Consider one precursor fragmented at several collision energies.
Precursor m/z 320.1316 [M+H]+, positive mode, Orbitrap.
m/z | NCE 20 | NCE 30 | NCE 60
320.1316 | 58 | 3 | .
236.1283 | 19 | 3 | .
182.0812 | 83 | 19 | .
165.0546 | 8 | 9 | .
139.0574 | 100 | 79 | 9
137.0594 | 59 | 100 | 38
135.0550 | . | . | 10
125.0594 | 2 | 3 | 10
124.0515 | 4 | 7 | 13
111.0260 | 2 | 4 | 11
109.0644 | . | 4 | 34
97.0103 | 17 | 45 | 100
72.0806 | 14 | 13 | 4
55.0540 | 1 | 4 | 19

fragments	236.1283 C13H18NO3+, 182.0812 C9H12NO3+, 139.0574 C8H11S+, 137.0594 C8H9O2+, 124.0515 C7H8O2+, 111.0260 C6H7S+, 109.0644 C7H9O+, 72.0806 C4H10N+
formula	C17H21NO3S
smiles	O(CC(=O)NCC(C)(C)c1ccsc1)c1ccc(OC)cc1
name	2-(4-methoxyphenoxy)-N-[2-methyl-2-(thiophen-3-yl)propyl]acetamide
